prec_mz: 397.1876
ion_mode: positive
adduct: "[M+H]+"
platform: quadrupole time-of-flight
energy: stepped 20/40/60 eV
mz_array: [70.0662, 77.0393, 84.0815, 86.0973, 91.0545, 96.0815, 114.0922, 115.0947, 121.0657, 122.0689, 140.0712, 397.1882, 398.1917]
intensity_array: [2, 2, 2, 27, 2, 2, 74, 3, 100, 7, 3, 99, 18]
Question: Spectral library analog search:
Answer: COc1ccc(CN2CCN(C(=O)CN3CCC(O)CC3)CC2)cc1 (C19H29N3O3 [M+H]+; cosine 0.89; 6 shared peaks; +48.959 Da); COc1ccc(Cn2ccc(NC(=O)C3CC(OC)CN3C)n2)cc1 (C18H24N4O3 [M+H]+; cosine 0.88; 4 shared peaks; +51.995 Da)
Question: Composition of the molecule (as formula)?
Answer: C21H24N4O4
Question: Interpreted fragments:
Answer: 121.0657 C8H9O+; 114.0922 C6H12NO+; 86.0973 C5H12N+
Question: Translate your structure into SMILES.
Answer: COc1ccc(COc2ccc(-c3noc(C4CN(C)CC(C)O4)n3)cn2)cc1
